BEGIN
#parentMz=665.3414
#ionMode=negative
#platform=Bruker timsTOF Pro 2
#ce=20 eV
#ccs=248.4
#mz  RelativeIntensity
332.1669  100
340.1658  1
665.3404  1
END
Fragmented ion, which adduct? [2M-H]-. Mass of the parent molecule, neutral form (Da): 333.1740. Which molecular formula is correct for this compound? C19H24FNO3. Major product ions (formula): 332.1669 C19H23FNO3-.
